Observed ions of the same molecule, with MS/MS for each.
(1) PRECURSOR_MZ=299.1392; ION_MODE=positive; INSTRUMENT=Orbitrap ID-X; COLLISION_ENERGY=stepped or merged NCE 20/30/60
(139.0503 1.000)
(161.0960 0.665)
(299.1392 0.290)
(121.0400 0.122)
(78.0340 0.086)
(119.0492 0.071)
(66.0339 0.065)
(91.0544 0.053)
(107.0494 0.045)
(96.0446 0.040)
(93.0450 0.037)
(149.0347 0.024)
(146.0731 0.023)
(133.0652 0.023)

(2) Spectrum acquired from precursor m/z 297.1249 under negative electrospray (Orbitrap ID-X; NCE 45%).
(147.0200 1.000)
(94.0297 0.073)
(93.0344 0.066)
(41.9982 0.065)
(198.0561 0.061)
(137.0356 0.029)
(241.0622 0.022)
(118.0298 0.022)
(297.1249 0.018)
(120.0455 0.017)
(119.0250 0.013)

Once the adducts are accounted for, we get 298.1319 from 299.1392 as [M+H]+; 298.1322 from 297.1249 as [M-H]-.
1. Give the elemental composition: C17H18N2O3
2. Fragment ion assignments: from the [M+H]+ precursor, 161.0960 C11H13O+; 139.0503 C6H7N2O2+; 121.0400 C6H5N2O+; 119.0492 C8H7O+; 78.0340 C5H4N+
3. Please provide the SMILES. O=C(NC1CC(C)(C)Oc2ccccc21)c1cc[nH]c(=O)c1
